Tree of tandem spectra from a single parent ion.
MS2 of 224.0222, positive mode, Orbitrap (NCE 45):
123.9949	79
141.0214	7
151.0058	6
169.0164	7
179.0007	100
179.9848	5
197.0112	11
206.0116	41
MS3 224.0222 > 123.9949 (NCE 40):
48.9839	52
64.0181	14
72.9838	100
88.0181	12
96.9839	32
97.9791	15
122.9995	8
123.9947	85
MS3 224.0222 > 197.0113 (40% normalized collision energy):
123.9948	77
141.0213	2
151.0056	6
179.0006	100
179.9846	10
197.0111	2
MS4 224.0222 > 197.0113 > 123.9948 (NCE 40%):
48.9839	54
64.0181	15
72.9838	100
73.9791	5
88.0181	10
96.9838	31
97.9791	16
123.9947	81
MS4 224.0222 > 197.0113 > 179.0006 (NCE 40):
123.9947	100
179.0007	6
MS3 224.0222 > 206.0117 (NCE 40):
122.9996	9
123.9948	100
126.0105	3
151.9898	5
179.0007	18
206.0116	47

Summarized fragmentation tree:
C9H7ClN3O2+ -(CHN)-> C8H6ClN2O2+ -(H2O)-> C8H4ClN2O+
C9H7ClN3O2+ -(H2O)-> C9H5ClN3O+
Precursor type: [M+H]+. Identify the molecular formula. C9H6ClN3O2. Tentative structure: O=C(O)c1cc(Cl)ccc1-n1cncn1. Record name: 5-CHLORO-2-(1H-1,2,4-TRIAZOL-1-YL)BENZOIC ACID.
